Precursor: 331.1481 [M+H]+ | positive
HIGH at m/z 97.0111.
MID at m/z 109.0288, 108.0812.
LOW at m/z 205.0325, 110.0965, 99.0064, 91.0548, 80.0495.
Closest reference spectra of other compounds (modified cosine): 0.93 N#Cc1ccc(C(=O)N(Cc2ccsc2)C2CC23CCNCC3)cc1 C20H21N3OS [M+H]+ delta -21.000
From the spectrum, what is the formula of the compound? C18H22N2O2S
Precursor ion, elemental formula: C18H23N2O2S+
Substructures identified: amide; secondary amine; piperidine; furan; thiophene
Elucidated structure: Cc1ccoc1C(=O)N(Cc1ccsc1)C1CC12CCNCC2
Instrument: Bruker timsTOF Pro 2
Energy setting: 40 eV
Collision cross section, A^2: 178.4
